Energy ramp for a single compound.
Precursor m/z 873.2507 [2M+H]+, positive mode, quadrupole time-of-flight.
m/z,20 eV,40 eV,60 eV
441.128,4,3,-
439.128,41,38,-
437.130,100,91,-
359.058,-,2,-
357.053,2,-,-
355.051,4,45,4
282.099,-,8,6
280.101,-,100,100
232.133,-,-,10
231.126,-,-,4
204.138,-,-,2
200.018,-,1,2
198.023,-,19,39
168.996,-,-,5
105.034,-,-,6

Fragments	280.101 C14H18NO3S+; 198.023 C8H8NO3S+
Formula	C21H25ClN2O4S
Smiles	COc1ccc(Cl)cc1NC(=O)c1cccc(S(=O)(=O)N(C)C2CCCCC2)c1
